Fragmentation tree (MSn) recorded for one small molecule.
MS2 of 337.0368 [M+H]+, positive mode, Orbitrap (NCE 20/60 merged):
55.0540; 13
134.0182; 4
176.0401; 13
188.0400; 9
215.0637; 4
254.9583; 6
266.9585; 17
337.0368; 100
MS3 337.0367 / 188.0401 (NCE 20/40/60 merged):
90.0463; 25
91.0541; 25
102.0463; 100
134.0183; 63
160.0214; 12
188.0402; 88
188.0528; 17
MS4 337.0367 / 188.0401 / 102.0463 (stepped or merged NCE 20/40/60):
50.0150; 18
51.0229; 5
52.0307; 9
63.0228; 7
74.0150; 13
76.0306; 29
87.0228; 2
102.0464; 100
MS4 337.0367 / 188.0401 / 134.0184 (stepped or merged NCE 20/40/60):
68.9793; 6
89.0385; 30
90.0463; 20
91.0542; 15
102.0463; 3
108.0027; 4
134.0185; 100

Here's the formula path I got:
C15H18BrN2S+, minus C5H10Br gives C10H8N2S+, minus C2H2N2 gives C8H6S+
- What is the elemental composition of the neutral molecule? C15H17BrN2S
- Propose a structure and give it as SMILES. Brc1ccc(-c2csc(N3CCCCCC3)n2)cc1
